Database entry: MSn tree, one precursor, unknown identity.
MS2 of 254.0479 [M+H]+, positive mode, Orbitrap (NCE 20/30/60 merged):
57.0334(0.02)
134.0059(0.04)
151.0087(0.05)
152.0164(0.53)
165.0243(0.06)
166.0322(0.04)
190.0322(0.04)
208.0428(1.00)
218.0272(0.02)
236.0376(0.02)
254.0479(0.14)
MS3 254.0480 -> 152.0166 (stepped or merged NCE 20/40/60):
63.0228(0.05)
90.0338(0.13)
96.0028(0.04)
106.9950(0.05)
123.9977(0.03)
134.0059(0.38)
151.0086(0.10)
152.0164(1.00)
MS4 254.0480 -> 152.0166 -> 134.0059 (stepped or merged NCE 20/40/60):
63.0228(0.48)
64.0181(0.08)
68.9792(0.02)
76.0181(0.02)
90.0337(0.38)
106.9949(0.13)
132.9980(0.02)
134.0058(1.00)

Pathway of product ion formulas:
C11H12NO4S+ -(C4H6O3)-> C7H6NOS+ -(H2O)-> C7H4NS+
Question: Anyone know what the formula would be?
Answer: C11H11NO4S
Question: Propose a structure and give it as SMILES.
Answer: CC(O)(Cn1ccc2sccc2c1=O)C(=O)O
